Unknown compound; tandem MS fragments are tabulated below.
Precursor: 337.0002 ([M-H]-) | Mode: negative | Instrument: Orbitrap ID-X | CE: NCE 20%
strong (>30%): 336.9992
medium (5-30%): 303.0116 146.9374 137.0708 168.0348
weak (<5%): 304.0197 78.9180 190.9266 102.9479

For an [M-H]- ion, the uncharged species has mass 337.0002 + 1.0073 = 338.0075 Da.
Elemental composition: C14H15BrN2OS, -4.1 ppm, RDBE 8.
Identify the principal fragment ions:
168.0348 C7H8N2OS-, loss of C7H6Br
137.0708 C7H9N2O-, loss of C7H5BrS
Hence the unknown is CCc1c(C)[nH]c(SCc2ccc(Br)cc2)nc1=O, corresponding to C14H15BrN2OS.
